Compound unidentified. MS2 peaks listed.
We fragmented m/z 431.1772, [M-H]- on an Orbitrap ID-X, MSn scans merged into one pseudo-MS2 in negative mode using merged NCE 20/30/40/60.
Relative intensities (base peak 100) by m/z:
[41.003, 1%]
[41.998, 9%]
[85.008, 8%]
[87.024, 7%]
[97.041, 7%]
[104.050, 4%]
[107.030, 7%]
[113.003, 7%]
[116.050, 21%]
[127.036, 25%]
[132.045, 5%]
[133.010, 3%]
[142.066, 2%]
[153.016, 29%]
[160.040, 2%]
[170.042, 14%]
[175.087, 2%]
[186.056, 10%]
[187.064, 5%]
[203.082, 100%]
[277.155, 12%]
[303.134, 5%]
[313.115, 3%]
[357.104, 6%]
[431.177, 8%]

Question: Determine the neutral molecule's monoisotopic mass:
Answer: 432.1861
Question: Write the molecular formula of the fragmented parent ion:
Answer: C23H25F2N2O4-
Question: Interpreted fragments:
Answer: 203.082 C11H11N2O2-, 153.016 C8H3F2O-, 127.036 C7H5F2-
Question: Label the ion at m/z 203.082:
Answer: C11H11N2O2-
Question: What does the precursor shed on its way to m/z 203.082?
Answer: C12H14F2O2
Question: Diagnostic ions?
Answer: 41.998 = cyanate
Question: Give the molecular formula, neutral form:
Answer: C23H26F2N2O4
Question: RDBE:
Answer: 11
Question: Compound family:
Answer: Amino acids, peptides, and analogues
Question: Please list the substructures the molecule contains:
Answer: ester; amide; benzene ring; aryl fluoride
Question: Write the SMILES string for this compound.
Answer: c1ccccc1C(NC(=O)C(C)NC(=O)Cc1cc(F)cc(F)c1)C(=O)OC(C)(C)C
Question: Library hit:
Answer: dapt
